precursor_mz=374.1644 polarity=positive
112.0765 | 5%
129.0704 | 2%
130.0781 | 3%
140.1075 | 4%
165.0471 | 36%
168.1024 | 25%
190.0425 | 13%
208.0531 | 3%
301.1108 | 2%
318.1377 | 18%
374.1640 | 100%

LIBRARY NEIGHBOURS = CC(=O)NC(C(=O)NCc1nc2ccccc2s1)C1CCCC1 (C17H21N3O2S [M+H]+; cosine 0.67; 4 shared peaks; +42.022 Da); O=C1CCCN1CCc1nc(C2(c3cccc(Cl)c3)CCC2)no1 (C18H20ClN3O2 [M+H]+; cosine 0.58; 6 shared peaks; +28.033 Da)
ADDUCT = [M+H]+
CANDIDATE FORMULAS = C12H26Cl2FN7O (+3.0 ppm), C20H24ClN3O2 (+3.8 ppm), C16H28N3O3PS (-4.8 ppm), C10H28ClN9S2 (-7.1 ppm), C12H23ClF3N7O (-9.0 ppm); 73 CHNOPSFCl formulas within 10 ppm
FORMULA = C20H24ClN3O2
RDBE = 10
SMILES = CCC(=O)N1CCCC(c2nc(C3(c4cccc(Cl)c4)CCC3)no2)C1
INSTRUMENT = Bruker timsTOF Pro 2
COLLISION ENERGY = 20 eV
CCS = 183.1
